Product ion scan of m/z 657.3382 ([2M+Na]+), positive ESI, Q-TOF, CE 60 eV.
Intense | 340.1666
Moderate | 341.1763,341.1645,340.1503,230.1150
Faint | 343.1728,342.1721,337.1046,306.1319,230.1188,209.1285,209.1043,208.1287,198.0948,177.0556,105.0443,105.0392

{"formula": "C17H23N3O3", "smiles": "CC(C)c1ccoc1C(=O)NC(c1nc(C2CC2)no1)C(C)C"}
